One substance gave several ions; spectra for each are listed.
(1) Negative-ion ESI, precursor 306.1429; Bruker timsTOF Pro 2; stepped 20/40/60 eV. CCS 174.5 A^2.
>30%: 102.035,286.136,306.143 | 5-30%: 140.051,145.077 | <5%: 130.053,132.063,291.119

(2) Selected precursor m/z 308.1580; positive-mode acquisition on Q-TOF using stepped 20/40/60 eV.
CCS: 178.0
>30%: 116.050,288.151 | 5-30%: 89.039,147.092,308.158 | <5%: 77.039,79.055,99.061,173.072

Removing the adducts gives 307.1502 from 306.1429 as [M-H]-; 307.1507 from 308.1580 as [M+H]+.
1. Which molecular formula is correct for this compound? C16H19F2N3O
2. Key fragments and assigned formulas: from the [M+H]+ precursor, 288.151 C16H19FN3O+; 116.050 C5H7FNO+; 99.061 C6H8F+
3. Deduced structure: CN(Cc1ccc(C#N)cc1)C(=O)NC1CCC(F)(F)CC1
4. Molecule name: 3-[(4-cyanophenyl)methyl]-1-(4,4-difluorocyclohexyl)-3-methylurea
